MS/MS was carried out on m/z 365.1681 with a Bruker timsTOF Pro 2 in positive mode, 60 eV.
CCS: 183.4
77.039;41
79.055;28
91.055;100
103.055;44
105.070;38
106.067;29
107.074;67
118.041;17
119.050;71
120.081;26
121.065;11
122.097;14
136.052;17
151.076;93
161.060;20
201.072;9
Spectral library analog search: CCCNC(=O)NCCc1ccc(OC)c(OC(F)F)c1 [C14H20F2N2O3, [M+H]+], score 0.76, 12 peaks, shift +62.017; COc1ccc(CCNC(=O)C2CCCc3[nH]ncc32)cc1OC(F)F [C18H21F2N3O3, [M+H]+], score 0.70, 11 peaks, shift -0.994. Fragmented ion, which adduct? [M+H]+. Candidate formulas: C19H22F2N2O3 (+2.7 ppm), C23H25O2P (+4.4 ppm), C11H26F2N4O5S (+4.5 ppm), C19H22F6 (-4.8 ppm); 76 CHNOPSFCl formulas within 10 ppm. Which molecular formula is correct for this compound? C19H22F2N2O3. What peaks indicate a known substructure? 91.055 = benzyl/tropylium; 77.039 = phenyl. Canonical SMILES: COc1cc(CCNC(=O)Nc2ccc(C)cc2C)ccc1OC(F)F.
